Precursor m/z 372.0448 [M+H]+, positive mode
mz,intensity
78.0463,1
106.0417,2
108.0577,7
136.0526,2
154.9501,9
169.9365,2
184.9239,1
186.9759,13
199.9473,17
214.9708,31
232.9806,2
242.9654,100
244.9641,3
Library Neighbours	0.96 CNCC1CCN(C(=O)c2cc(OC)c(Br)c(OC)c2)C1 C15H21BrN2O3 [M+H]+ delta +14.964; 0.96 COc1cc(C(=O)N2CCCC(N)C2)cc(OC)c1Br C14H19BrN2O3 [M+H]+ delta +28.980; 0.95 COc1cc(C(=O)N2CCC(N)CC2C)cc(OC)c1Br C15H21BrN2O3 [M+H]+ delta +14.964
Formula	C15H18BrNO5
Fragments	242.9654 C9H8BrO3+, 214.9708 C8H8BrO2+, 199.9473 C7H5BrO2+, 186.9759 C7H8BrO+, 154.9501 C6H4Br+, 108.0577 C7H8O+
Groups	carboxylic acid; amide; methoxy; benzene ring; piperidine; aryl bromide
Smiles	COc1cc(C(=O)N2CCC(C(=O)O)CC2)cc(OC)c1Br
Name	1-(4-bromo-3,5-dimethoxybenzoyl)piperidine-4-carboxylic acid
Instrument	Bruker timsTOF Pro 2
Collision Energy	40 eV
Ccs	180.5
